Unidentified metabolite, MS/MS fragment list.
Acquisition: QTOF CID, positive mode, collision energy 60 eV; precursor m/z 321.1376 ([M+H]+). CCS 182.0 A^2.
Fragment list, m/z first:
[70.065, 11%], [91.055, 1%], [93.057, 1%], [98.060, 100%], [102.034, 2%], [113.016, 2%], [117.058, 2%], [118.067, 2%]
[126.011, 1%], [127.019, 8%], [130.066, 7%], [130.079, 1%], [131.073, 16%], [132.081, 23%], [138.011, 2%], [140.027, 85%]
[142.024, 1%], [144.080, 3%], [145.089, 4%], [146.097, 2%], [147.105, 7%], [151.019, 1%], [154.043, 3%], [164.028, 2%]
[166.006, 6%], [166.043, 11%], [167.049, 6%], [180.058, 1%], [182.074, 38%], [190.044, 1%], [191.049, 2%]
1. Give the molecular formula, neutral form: C17H21ClN2O2
2. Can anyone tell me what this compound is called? 6-[2-(4-chloro-3,3-dimethyl-2,3-dihydro-1H-indol-1-yl)-2-oxoethyl]piperidin-2-one
3. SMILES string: CC1(C)CN(C(=O)CC2CCCC(=O)N2)c2cccc(Cl)c21
